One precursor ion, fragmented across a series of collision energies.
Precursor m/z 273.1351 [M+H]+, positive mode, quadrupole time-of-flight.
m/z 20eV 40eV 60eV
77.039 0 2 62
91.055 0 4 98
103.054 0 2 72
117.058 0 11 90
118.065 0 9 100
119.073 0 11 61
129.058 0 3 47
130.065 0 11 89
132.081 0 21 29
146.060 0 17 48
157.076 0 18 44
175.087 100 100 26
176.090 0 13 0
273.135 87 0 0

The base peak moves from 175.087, C10H11N2O+, at the lowest energy to 118.065, C8H8N+, at the highest.
What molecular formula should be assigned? C14H16N4O2. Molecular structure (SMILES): CCc1noc(CNc2ccc3c(c2)CCNC3=O)n1. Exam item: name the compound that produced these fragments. 6-{[(3-ethyl-1,2,4-oxadiazol-5-yl)methyl]amino}-1,2,3,4-tetrahydroisoquinolin-1-one.
